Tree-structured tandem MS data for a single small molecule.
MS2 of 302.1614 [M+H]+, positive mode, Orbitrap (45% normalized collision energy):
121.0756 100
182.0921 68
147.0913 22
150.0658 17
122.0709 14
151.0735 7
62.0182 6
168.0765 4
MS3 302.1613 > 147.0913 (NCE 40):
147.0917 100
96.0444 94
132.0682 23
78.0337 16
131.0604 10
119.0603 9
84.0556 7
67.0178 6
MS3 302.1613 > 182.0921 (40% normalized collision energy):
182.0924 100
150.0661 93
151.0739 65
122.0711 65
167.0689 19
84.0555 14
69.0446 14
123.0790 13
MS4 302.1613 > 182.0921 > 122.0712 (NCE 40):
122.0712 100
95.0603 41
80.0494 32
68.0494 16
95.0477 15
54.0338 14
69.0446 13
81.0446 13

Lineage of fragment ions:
C15H20N5O2+ -(C6H9N3O2)-> C9H11N2+
C15H20N5O2+ -(C7H8N2)-> C8H12N3O2+ -(C2H4O2)-> C6H8N3+
Q: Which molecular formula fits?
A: C15H19N5O2
Q: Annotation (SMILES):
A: COCc1cc(=O)nc(N2CCN(c3ccccn3)CC2)[nH]1
